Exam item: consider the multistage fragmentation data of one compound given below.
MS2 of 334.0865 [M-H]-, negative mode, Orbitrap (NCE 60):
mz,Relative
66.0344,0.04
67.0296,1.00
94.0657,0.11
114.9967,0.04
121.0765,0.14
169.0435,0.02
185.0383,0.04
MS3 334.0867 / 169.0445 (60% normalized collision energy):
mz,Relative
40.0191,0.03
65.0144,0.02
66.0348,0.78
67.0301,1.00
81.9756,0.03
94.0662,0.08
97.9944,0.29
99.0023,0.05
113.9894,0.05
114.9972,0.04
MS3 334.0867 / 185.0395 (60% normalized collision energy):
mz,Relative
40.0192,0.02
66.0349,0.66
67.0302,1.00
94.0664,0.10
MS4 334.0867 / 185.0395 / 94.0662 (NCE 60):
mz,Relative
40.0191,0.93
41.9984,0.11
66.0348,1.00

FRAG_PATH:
C15H16N3O4S-, minus C8H7NO3 gives C7H9N2OS-
Question: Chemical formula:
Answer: C15H17N3O4S
Question: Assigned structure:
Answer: CN(c1ccc(C(=O)O)cc1)S(=O)(=O)c1ccnn1C1CCC1
